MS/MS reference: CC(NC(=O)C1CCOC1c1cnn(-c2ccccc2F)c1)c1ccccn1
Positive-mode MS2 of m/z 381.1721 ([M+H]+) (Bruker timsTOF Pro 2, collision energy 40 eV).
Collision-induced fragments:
strong (>30%): 106.0656
medium (5-30%): 97.0287 149.0717 233.1090
weak (<5%): 78.0339 94.0656 122.0407 123.0923 175.0673 188.0876 203.0983 213.0830 215.0985 231.0932 259.0882
Collision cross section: 178.1
